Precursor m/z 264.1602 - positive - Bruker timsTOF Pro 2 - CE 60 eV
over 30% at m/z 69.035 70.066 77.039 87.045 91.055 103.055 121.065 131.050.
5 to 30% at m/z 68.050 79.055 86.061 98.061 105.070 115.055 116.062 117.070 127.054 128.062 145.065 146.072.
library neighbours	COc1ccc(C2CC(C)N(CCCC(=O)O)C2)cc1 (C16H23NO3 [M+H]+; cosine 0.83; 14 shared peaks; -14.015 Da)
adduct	[M+H]+
neutral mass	263.1521
formula	C15H21NO3
fragments	131.050 C9H7O+, 121.065 C8H9O+, 103.055 C8H7+, 91.055 C7H7+, 87.045 C4H7O2+, 77.039 C6H5+, 70.066 C4H8N+, 69.035 C4H5O+
groups	carboxylic acid; methoxy; tertiary amine; benzene ring; pyrrolidine
smiles	COc1ccc(C2CCN(CCCC(=O)O)C2)cc1
